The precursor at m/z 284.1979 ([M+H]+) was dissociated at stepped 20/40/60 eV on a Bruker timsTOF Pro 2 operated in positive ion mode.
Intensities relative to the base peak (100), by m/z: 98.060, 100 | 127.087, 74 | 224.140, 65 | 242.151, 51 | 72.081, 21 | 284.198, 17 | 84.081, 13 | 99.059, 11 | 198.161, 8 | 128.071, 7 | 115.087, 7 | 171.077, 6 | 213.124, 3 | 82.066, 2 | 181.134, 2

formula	C14H25N3O3
smiles	CC(C)OC(=O)N1CCC(NC(=O)N2CCCC2)CC1
name	propan-2-yl 4-[(pyrrolidine-1-carbonyl)amino]piperidine-1-carboxylate
